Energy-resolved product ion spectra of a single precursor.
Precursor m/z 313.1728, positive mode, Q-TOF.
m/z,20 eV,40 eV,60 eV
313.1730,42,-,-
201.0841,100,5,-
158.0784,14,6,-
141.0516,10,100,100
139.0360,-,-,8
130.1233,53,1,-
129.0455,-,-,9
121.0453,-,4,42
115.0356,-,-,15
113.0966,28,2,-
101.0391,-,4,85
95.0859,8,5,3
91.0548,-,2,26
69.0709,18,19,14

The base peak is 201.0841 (C9H11F2N2O+) when the collision energy is low and 141.0516 (C8H7F2+) when it is high.
{"adduct": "[M+H]+", "formula": "C16H22F2N2O2", "name": "1-[2-(3,4-difluorophenyl)ethyl]-3-(2,6-dimethyloxan-4-yl)urea", "smiles": "C1(C)CC(NC(=O)NCCc2ccc(F)c(F)c2)CC(C)O1"}
